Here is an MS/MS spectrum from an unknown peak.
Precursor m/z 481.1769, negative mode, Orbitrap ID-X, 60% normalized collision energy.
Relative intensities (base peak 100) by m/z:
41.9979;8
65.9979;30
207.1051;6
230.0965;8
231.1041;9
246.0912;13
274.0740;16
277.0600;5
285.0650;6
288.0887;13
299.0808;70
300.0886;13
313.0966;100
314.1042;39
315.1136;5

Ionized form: [M-H]-. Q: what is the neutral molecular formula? C29H26N2O5. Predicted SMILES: Cc1noc(-c2ccc(-c3ccc(C4(C(=O)O)CC4)cc3)cc2)c1NC(=O)OC(C)c1ccccc1.
